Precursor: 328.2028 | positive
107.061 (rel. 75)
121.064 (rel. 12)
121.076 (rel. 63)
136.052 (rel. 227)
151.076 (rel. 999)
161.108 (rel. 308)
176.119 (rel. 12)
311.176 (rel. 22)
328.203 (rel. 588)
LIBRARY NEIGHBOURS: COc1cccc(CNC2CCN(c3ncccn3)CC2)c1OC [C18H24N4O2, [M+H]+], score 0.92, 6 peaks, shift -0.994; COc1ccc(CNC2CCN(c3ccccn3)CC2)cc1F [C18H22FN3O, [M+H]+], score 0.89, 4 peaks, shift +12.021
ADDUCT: [M+H]+
NEUTRAL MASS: 327.1947
CANDIDATE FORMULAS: C12H25N9S (+0.5 ppm), C19H25N3O2 (+2.6 ppm), C16H29ClF3N (+4.5 ppm), C14H26ClN7 (+5.2 ppm); 28 CHNOPSFCl formulas within 10 ppm
FORMULA: C19H25N3O2
FRAGMENTS: 161.108 C10H13N2+, 151.076 C9H11O2+, 121.076 C7H9N2+, 107.061 C6H7N2+
RDBE: 9
SMILES: COc1cccc(CNC2CCN(c3ccccn3)CC2)c1OC
INSTRUMENT: Bruker timsTOF Pro 2
COLLISION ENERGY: 20 eV
CCS: 174.6
